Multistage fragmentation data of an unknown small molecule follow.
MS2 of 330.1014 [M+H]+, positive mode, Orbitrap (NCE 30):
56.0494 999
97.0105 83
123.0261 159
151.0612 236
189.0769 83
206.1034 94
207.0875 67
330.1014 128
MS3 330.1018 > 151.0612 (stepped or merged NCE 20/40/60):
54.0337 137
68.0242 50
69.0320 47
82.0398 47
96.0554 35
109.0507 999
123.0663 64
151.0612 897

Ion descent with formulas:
C15H16N5O2S+ -(C9H9NOS)-> C6H7N4O+
1. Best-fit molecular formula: C15H15N5O2S
2. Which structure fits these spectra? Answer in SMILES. O(c1cc(C)nc2ncnn12)C1CN(C(=O)Cc2ccsc2)C1
